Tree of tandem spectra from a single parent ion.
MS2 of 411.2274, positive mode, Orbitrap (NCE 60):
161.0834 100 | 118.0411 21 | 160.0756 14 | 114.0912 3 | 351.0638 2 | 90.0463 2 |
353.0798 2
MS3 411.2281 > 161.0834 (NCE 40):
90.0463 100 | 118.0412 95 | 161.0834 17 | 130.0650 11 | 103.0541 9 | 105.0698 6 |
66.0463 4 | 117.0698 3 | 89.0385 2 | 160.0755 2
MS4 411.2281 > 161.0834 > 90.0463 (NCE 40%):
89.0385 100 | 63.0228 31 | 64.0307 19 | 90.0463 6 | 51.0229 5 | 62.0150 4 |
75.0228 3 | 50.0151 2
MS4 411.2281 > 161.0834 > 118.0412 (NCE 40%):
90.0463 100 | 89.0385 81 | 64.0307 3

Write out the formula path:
C24H31N2O4+ -(C14H20NO3)-> C10H11NO+ -(C3H5NO)-> C7H6+
C24H31N2O4+ -(C14H20NO3)-> C10H11NO+ -(C2H5N)-> C8H6O+
1. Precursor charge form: [M+H]+
2. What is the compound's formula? C24H30N2O4
3. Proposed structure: CC1(C)Cc2cccc(OCc3ccc(C(=O)NCCN4CCOCC4)cc3)c2O1
